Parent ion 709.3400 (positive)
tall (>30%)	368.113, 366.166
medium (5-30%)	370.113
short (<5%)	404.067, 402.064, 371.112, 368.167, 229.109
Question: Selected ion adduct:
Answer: [2M+Na]+
Question: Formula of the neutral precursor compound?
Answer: C18H24F3NO2
Question: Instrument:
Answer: Bruker timsTOF Pro 2
Question: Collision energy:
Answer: 40 eV
Question: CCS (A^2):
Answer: 256.9
